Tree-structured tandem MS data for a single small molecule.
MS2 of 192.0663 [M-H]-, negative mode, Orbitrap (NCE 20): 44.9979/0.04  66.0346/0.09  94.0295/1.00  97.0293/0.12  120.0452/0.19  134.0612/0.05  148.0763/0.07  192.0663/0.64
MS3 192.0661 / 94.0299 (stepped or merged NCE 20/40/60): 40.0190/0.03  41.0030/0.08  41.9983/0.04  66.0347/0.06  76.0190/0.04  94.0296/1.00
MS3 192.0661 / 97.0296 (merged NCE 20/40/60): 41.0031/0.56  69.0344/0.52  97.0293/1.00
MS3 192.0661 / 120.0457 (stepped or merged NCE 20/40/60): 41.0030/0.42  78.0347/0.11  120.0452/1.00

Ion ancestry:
C10H10NO3-, minus C5H6O2 gives C5H4NO-
C10H10NO3-, minus C3H4O2 gives C7H6NO-
Question: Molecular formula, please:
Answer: C10H11NO3
Question: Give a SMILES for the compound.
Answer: O=C(O)c1ccnc(C2CCCO2)c1
